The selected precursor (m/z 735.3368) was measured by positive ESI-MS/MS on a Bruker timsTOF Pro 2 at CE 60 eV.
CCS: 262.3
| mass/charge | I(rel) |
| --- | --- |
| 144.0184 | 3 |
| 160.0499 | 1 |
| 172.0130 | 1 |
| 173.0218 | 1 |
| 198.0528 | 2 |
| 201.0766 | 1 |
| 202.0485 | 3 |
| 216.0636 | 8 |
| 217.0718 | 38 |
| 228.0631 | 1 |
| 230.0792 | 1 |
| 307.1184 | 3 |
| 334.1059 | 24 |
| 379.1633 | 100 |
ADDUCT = [2M+Na]+
FORMULA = C20H24N2O4
SMILES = COc1cccc(C(=O)N(C)C)c1OCC(=O)Nc1ccc(C)cc1C
NAME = 2-{[(2,4-dimethylphenyl)carbamoyl]methoxy}-3-methoxy-N,N-dimethylbenzamide
